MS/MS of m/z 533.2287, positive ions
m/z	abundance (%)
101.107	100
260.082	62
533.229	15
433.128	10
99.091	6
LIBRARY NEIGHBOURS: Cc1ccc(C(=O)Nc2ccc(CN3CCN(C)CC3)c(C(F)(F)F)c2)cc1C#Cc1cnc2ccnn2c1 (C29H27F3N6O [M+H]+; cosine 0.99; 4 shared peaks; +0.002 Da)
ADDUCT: [M+H]+
NEUTRAL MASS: 532.2198
FORMULA: C29H27F3N6O
FRAGMENTS: 433.128 C24H16F3N4O+; 260.082 C16H10N3O+; 101.107 C5H13N2+
SMILES: Cc1ccc(C(=O)Nc2ccc(CN3CCN(C)CC3)c(C(F)(F)F)c2)cc1C#Cc1cnc2[nH]ncc2c1
INSTRUMENT: Orbitrap ID-X
COLLISION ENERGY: NCE 20
